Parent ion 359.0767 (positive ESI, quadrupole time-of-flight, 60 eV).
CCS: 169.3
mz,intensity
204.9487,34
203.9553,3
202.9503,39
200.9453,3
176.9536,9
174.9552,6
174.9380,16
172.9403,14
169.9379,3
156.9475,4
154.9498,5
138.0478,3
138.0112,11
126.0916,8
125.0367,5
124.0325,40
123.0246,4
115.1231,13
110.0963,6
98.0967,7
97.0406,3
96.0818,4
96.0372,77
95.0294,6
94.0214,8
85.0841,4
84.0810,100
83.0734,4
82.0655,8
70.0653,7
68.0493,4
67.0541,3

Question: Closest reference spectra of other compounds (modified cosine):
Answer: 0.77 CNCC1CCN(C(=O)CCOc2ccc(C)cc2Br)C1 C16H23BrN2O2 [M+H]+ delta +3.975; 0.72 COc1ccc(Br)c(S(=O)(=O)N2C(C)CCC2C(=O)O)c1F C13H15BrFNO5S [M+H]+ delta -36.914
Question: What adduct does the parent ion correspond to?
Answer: [M+H]+
Question: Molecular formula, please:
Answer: C15H20BrFN2O2
Question: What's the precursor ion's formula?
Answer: C15H21BrFN2O2+
Question: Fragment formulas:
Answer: 124.0325 C7H5FO+; 96.0372 C6H5F+; 84.0810 C5H10N+
Question: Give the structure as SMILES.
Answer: CNCC1CCN(C(=O)CCOc2ccc(Br)cc2F)C1
